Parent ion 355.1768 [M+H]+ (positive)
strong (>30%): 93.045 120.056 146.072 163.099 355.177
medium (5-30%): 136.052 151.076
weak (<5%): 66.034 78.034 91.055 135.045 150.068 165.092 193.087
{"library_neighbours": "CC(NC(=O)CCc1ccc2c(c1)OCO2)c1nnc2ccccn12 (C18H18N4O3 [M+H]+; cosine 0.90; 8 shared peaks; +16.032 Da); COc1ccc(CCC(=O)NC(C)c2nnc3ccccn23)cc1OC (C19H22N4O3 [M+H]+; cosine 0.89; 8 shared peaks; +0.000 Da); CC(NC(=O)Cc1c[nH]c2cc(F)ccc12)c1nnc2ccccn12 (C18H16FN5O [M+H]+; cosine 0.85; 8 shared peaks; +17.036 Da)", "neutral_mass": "354.1692", "formula": "C19H22N4O3", "smiles": "COc1cccc(CCC(=O)NC(C)c2nnc3ccccn23)c1OC", "instrument": "Bruker timsTOF Pro 2", "collision_energy": "20/40/60 eV combined", "ccs": "172.5"}
